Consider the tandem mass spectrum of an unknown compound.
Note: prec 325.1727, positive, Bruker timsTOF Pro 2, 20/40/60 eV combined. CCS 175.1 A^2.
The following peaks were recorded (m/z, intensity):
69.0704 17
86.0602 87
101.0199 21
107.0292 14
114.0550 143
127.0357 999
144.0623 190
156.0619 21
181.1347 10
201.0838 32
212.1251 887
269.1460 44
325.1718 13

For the [M+H]+ case the neutral comes to 325.1727 - 1.0073 = 324.1654 Da.
The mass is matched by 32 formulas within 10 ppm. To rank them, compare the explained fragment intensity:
C17H22F2N2O2 +1.5 ppm, 98%
C10H19F3N8O +6.3 ppm, 94%
C12H28N4O2S2 +0.2 ppm, 90%
C11H24N4O7 +2.9 ppm, 90%
Fragments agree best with C17H22F2N2O2, which has 7 rings plus double bonds and a +1.5 ppm error.
Diagnostic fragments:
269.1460 C14H19F2N2O+, loss of C3H4O
212.1251 C12H16F2N+, loss of C5H7NO2
201.0838 C9H11F2N2O+, loss of C8H12O
144.0623 C7H8F2N+, loss of C10H15NO2
127.0357 C7H5F2+, loss of C10H18N2O2
114.0550 C5H8NO2+, loss of C12H15F2N
86.0602 C4H8NO+, loss of C13H15F2NO
Pieces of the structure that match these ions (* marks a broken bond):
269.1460 *NCC(=O)N(Cc1cc(F)ccc1F)C1CCCC1
212.1251 *N(Cc1cc(F)ccc1F)C1CCCC1
201.0838 *NCC(=O)N(*)Cc1cc(F)ccc1F
144.0623 *N(*)Cc1cc(F)ccc1F
Top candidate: N-({cyclopentyl[(2,5-difluorophenyl)methyl]carbamoyl}methyl)propanamide, C17H22F2N2O2, SMILES C(C)C(=O)NCC(=O)N(Cc1cc(F)ccc1F)C1CCCC1
